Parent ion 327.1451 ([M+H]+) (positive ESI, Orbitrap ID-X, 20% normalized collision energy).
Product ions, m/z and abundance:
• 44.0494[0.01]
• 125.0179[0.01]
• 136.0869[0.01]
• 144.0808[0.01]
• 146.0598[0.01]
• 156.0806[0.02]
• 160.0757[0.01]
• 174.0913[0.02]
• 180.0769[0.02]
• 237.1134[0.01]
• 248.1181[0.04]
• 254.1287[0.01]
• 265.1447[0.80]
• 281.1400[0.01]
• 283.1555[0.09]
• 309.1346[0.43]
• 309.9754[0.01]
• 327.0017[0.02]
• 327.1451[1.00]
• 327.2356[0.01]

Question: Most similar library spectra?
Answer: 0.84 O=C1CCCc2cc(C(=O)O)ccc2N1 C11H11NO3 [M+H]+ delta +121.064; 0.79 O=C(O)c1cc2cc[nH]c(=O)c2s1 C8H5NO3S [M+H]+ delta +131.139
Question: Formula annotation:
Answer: C17H18N4O3
Question: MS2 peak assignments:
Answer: 309.1346 C17H17N4O2+, 283.1555 C16H19N4O+, 265.1447 C16H17N4+
Question: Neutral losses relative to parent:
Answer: H2O (water) to 309.1346; CO2 (carbon dioxide) to 283.1555
Question: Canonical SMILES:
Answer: Cc1cc(C(=O)O)nc(N2CCCC(C(=O)c3ccccn3)C2)n1
